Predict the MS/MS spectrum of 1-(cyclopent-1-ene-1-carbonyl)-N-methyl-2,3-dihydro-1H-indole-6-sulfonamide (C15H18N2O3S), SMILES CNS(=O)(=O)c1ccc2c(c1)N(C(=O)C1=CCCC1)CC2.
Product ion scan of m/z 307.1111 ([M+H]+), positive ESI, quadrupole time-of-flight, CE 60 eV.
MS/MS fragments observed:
65.0388;10 C5H5+ / 67.0547;25 C5H7+ / 95.0495;100 C6H7O+ / 118.0651;6 C8H8N+ / 128.0624;10 / 129.0699;8 / 141.0702;6
Ion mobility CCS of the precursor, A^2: 169.7
